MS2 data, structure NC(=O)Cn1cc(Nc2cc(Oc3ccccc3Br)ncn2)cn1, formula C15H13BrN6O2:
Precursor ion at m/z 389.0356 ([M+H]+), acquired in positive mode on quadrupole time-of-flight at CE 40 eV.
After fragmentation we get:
94.0401 11 C4H4N3+
106.0438 11
121.0751 14
145.0497 23 C7H5N4+
190.0745 21 C8H8N5O+
198.0904 12
208.0790 14
211.0742 16
224.0937 11 C12H10N5+
266.1056 15 C14H12N5O+
309.1100 33 C15H13N6O2+
319.0010 15
344.0131 24 C14H11BrN5O+
344.0363 14 C14H13BrN6+
389.0369 100 C15H14BrN6O2+
Collision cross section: 188.8
